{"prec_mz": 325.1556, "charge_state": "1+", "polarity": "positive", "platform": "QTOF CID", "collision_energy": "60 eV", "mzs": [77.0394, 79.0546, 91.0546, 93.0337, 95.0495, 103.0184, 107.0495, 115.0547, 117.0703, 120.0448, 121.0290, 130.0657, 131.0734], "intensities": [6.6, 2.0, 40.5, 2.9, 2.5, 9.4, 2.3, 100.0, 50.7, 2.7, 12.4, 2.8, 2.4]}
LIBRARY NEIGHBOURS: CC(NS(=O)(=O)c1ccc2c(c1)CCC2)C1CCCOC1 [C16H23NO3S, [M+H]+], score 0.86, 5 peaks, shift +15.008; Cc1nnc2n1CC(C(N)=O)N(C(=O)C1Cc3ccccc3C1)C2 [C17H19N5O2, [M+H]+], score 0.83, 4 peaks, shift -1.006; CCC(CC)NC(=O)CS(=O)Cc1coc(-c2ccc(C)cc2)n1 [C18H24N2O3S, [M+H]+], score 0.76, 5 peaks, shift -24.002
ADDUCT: [M+H]+
FORMULA: C19H20N2O3
DIAGNOSTIC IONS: 91.0546 = benzyl/tropylium, 77.0394 = phenyl
SMILES: CN(C(=O)COc1ccc(C(N)=O)cc1)C1Cc2ccccc2C1
